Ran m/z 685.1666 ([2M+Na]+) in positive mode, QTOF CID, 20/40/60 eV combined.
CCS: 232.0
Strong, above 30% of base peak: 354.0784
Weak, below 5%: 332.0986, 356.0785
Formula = C17H17NO4S
Precursor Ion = C34H34N2NaO8S2+
